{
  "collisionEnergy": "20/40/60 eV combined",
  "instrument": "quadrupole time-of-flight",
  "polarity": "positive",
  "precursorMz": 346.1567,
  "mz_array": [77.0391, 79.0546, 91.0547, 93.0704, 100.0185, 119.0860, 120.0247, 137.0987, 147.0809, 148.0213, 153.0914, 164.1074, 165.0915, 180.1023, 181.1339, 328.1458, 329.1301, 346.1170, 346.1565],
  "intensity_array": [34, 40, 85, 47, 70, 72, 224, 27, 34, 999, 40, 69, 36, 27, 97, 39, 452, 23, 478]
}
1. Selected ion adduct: [M+H]+
2. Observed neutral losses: H3N (ammonia) to 329.1301
3. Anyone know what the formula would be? C18H20FN3O3
4. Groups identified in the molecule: amide; nitrile; benzene ring; piperidine; aryl fluoride
5. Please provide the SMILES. C1CC(C(N)=O)C(C2CCN(C(=O)c3ccc(F)c(C#N)c3)CC2)O1
